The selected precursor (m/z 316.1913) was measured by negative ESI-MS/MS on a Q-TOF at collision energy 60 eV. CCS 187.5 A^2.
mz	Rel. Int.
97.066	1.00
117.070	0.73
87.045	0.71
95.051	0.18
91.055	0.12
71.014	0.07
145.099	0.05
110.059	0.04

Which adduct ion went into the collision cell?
[M-H]-
What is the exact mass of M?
317.1991
Candidate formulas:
C13H28N5O2P (+1.6 ppm), C19H27NO3 (-1.6 ppm), C20H25F2N (+9.7 ppm); 14 CHNOPSFCl formulas within 10 ppm
Molecular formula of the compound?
C19H27NO3
Structure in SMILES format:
CC(C)(CCC(=O)O)C(=O)N1CCC(Cc2ccccc2)CC1
So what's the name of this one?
5-(4-benzylpiperidin-1-yl)-4,4-dimethyl-5-oxopentanoic acid
